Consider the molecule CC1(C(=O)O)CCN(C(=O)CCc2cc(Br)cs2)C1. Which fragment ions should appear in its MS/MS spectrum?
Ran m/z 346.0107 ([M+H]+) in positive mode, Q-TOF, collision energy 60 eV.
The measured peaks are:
  {67.0548, 3.1}
  {69.9868, 2.6}
  {82.0653, 13.5}
  {84.0808, 100.0}
  {94.9956, 2.3}
  {96.0034, 25.1}
  {110.0189, 9.1}
  {112.0772, 8.6}
  {174.9220, 83.5}
Collision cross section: 169.2
